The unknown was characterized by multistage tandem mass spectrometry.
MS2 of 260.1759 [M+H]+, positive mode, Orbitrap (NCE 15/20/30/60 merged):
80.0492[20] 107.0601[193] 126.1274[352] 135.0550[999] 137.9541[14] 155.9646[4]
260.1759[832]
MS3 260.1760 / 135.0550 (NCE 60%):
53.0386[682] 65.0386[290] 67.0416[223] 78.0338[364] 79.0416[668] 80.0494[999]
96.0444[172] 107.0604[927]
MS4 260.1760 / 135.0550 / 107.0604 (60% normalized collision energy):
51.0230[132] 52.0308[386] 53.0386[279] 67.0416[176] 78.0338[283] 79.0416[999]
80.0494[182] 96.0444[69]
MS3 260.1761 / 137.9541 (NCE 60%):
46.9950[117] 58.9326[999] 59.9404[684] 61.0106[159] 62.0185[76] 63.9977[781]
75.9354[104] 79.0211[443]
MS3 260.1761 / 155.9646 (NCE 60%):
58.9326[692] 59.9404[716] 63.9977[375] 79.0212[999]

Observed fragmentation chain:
C15H22N3O+, minus C8H15N gives C7H7N2O+, minus CO gives C6H7N2+
Which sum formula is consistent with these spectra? C15H21N3O. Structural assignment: C1N(C(=O)Nc2cnccc2C)CCC12CCCC2.
